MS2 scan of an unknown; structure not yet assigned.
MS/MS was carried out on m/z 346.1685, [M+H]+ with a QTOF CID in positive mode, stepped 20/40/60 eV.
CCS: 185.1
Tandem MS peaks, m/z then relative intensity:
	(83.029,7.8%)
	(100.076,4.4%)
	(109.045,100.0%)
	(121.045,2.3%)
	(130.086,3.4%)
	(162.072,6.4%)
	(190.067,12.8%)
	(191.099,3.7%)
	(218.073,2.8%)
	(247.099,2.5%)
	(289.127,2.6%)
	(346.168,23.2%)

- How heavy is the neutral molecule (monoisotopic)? 345.1601
- What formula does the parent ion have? C17H21FN5O2+
- Major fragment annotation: 109.045 C7H6F+; 100.076 C5H10NO+
- Seeing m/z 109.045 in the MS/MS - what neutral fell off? C10H15N5O2
- Formula: C17H20FN5O2
- Which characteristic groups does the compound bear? amide, benzene ring, aryl fluoride
- Structure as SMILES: CCNC(=O)C1CN(C(=O)c2nnn(Cc3ccc(F)cc3)c2C)C1
- What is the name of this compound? N-ethyl-1-{1-[(4-fluorophenyl)methyl]-5-methyl-1H-1,2,3-triazole-4-carbonyl}azetidine-3-carboxamide
